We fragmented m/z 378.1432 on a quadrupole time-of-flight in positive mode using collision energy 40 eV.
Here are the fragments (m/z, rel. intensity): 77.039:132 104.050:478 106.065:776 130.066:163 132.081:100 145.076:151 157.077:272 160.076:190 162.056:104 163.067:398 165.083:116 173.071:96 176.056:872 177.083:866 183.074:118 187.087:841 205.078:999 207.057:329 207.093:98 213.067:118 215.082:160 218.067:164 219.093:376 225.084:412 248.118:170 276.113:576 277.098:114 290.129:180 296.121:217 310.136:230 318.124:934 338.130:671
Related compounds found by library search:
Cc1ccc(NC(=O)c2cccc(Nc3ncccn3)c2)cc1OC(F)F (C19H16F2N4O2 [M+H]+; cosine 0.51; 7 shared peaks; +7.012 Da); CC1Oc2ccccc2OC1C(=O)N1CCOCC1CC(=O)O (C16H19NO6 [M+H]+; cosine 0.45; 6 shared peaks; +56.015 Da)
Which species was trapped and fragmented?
[M+H]+
State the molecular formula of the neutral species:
C19H18F3N3O2
PRECURSOR_FORMULA:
C19H19F3N3O2+
Structure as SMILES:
CC(=O)Nc1ccc(NC2CCN(c3ccccc3)C2=O)c(C(F)(F)F)c1
